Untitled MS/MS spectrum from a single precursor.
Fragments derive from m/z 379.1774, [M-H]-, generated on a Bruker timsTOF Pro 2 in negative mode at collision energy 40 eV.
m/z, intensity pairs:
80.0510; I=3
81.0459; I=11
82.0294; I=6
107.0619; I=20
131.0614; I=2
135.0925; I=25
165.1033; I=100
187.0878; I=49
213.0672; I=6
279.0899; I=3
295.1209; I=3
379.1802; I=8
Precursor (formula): C21H23N4O3-. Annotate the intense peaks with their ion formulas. 279.0899 C15H11N4O2-, 213.0672 C12H9N2O2-, 187.0878 C11H11N2O-, 165.1033 C9H13N2O-, 135.0925 C8H11N2-, 107.0619 C6H7N2-, 82.0294 C4H4NO-, 81.0459 C4H5N2-. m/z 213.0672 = C12H9N2O2-. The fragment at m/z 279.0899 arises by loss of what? C6H12O. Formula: C21H24N4O3. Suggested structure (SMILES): Cc1coc(-c2ccc(C)c(NC(=O)c3cnn(C4CCOCC4)c3C)c2)n1.
